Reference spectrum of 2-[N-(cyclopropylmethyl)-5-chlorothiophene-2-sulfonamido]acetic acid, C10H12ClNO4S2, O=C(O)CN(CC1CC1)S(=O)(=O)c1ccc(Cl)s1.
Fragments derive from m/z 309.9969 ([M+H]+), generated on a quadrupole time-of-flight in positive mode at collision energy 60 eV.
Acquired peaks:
(72.985 0.61)
(91.065 0.06)
(104.957 1.00)
(114.056 0.04)
(116.957 0.19)
(132.949 0.06)
(132.953 0.15)
(135.025 0.03)
(180.920 0.07)
